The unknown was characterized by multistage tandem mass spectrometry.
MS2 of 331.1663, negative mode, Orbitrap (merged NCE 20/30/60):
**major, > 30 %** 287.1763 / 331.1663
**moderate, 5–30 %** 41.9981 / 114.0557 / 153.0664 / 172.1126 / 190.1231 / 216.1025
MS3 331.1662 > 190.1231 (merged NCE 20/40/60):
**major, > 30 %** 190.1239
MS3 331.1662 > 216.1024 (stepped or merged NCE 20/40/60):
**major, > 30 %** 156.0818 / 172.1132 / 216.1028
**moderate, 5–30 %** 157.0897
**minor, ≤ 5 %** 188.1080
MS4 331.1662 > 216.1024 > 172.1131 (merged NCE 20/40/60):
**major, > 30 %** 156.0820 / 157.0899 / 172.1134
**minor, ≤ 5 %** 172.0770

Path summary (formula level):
C18H23N2O4- -(C6H7NO3)-> C12H16NO-
C18H23N2O4- -(C5H9NO2)-> C13H14NO2- -(CO2)-> C12H14N-
ADDUCT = [M-H]-
FORMULA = C18H24N2O4
SMILES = CC(C)(C)c1ccc(C(=O)NCC(=O)NC(C(=O)O)C2CC2)cc1
